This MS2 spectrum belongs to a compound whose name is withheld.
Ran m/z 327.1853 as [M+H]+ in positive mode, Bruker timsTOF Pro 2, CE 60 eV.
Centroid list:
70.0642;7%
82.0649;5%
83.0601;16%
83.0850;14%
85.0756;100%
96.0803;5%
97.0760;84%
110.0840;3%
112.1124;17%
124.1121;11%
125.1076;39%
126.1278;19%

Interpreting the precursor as [M+H]+ gives M = 327.1853 - 1.0073, i.e. 326.1780 Da.
Mass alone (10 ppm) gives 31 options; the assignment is C15H26N4O2S, error +1.2 ppm, RDBE 5.
Product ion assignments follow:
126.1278 C8H16N+, loss of C7H11N3O2S
125.1076 C7H13N2+, loss of C8H14N2O2S
112.1124 C7H14N+, loss of C8H13N3O2S
97.0760 C5H9N2+, loss of C10H18N2O2S
85.0756 C4H9N2+, loss of C11H18N2O2S
83.0850 C6H11+, loss of C9H16N4O2S
83.0601 C4H7N2+, loss of C11H20N2O2S
Answer: 1-cyclohexyl-4-[(1,4-dimethyl-1H-pyrazol-5-yl)sulfonyl]piperazine; C15H26N4O2S; Cc1cnn(C)c1S(=O)(=O)N1CCN(C2CCCCC2)CC1
